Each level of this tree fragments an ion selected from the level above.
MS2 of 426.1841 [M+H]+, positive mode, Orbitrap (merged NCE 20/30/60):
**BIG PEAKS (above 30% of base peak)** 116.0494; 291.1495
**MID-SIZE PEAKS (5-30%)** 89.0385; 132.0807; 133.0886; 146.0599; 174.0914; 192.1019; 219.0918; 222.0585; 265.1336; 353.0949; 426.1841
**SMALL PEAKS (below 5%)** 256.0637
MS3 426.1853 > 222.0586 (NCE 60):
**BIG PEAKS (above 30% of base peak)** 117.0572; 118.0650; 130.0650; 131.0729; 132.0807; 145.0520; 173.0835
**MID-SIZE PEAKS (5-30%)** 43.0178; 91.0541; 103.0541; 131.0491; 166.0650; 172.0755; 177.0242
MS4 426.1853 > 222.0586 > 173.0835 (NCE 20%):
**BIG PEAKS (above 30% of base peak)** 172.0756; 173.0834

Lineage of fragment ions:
C23H28N3O3S+ -(C12H16N2O)-> C11H12NO2S+ -(HOS)-> C11H11NO+
1. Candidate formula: C23H27N3O3S
2. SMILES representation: CC(=O)N1CCCc2ccc(S(=O)(=O)N(Cc3ccc(C#N)cc3)CC(C)C)cc21
